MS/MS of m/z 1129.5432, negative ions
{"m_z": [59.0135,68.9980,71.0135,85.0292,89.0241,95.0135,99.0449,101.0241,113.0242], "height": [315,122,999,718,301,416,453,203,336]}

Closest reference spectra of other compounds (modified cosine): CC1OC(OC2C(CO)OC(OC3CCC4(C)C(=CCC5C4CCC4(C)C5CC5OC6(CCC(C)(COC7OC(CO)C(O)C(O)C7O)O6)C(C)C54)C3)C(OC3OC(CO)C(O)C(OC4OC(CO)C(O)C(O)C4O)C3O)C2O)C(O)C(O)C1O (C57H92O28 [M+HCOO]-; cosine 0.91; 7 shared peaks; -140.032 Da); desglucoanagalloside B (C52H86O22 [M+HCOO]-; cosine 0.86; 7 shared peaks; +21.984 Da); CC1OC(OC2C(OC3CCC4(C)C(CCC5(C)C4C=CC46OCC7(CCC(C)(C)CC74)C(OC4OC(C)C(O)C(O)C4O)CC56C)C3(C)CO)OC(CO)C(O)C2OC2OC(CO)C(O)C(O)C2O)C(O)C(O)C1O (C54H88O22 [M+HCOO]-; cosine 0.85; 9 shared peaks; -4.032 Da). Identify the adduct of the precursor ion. [M-H]-. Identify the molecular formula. C55H86O24. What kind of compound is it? Lipids and lipid-like molecules > Prenol lipids > Terpene glycosides. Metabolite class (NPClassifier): Terpenoids / Triterpenoids. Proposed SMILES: CC=C(C)C(=O)OC1C(O)C2(COC(C)=O)C(O)CC3(C)C(=CCC4C5(C)CCC(OC6OC(C(=O)O)C(OC7OC(CO)C(O)C(O)C7O)C(O)C6OC6OC(CO)C(O)C(O)C6O)C(C)(CO)C5CCC43C)C2CC1(C)C. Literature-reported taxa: Aesculus chinensis, Aesculus hippocastanum. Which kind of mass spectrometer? Orbitrap ID-X. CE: NCE 60%.
